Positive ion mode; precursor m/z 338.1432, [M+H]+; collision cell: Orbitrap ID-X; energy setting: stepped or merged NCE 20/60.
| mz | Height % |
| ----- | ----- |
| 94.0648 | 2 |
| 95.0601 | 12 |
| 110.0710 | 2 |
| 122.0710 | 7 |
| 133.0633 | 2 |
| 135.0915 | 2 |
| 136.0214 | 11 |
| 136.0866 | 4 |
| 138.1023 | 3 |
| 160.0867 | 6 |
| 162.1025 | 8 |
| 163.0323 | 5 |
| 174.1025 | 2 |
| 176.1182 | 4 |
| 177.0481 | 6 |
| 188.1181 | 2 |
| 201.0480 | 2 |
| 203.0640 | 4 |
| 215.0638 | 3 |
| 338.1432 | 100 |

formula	C18H19N5S
smiles	Cc1ccc(N2CC3CN(c4nc5ccccc5s4)CC3C2)nn1
